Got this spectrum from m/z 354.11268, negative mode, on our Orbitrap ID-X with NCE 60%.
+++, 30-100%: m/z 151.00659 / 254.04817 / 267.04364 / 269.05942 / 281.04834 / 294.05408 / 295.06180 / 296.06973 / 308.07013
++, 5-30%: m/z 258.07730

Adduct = [M-H]-
Formula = C18H18ClN5O
Smiles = OCCCNc1cc(-c2ccnc(Nc3cccc(Cl)c3)n2)ccn1
